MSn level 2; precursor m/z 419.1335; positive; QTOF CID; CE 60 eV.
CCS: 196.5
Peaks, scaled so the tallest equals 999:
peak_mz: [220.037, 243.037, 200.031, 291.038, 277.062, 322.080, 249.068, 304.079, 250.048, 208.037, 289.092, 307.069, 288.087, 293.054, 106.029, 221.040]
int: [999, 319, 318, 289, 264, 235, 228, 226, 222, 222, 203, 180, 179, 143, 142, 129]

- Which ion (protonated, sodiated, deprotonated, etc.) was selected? [M+H]+
- Proposed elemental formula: C20H17F3N4O3
- Name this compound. 2-(1-{3-methyl-6-[3-(trifluoromethyl)phenyl]-[1,2]oxazolo[5,4-b]pyridine-4-carbonyl}azetidin-3-yl)acetamide
- Structure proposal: Cc1noc2nc(-c3cccc(C(F)(F)F)c3)cc(C(=O)N3CC(CC(N)=O)C3)c12
